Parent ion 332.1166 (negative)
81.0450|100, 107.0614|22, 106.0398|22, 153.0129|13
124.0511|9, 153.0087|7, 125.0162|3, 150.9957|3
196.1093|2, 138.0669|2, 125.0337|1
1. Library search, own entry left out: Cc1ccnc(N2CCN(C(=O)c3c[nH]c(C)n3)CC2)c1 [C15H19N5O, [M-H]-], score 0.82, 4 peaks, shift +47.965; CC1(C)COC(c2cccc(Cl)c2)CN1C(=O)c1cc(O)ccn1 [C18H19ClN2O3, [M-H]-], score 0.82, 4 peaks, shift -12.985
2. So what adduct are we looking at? [M-H]-
3. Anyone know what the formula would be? C17H20ClN3O2
4. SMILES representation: Cc1[nH]cnc1C(=O)N1CC(c2cccc(Cl)c2)OCC1(C)C
5. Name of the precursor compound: 2-(3-chlorophenyl)-5,5-dimethyl-4-(5-methyl-1H-imidazole-4-carbonyl)morpholine
6. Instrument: Bruker timsTOF Pro 2
7. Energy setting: 60 eV
8. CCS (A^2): 203.5
